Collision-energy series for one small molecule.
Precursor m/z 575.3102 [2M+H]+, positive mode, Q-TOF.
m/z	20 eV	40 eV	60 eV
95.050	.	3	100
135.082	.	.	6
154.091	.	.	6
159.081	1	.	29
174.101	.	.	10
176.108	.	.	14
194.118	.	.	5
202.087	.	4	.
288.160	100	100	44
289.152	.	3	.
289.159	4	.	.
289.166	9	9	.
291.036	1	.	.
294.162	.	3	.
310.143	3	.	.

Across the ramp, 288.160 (C17H22NO3+) is the base peak at the low end and 95.050 (C6H7O+) at the high end.
Fragments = 288.160 C17H22NO3+; 176.108 C11H14NO+; 159.081 C11H11O+; 95.050 C6H7O+
Formula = C17H21NO3
Smiles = COc1cccc(C2CC(O)CN2C(=O)C=C2CCC2)c1
Name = 2-cyclobutylidene-1-[4-hydroxy-2-(3-methoxyphenyl)pyrrolidin-1-yl]ethan-1-one
